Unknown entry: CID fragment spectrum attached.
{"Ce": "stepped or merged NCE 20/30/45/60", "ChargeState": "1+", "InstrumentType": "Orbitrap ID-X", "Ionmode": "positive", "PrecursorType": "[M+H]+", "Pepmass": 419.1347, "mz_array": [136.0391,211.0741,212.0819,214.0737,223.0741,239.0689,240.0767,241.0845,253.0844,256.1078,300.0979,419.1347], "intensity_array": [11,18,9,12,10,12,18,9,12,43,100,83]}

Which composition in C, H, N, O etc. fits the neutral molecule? C22H18N4O5. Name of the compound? N-(2H-1,3-BENZODIOXOL-5-YL)-7-(3,4-DIMETHOXYPHENYL)PYRAZOLO[1,5-A]PYRIMIDINE-2-CARBOXAMIDE. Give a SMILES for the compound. COc1ccc(-c2ccnc3cc(C(=O)Nc4ccc5c(c4)OCO5)nn23)cc1OC.
